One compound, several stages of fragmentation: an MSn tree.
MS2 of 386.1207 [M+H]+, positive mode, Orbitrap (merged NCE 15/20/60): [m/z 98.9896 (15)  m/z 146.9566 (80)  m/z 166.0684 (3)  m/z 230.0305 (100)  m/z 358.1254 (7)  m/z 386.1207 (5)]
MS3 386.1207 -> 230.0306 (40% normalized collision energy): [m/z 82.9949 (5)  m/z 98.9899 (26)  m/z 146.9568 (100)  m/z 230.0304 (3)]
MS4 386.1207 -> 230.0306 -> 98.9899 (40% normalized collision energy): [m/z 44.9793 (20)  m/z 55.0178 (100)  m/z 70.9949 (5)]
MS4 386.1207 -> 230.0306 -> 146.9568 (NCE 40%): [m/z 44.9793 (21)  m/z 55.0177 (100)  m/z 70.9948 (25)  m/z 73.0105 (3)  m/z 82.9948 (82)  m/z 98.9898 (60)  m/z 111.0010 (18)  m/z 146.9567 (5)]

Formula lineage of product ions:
C16H24N3O4S2+ -(C7H12N2O2)-> C9H12NO2S2+ -(C5H9N)-> C4H3O2S2+
FORMULA: C16H23N3O4S2
SMILES: CC1(C)C(=O)NCCN1C(=O)C1CCCCN1S(=O)(=O)c1cccs1
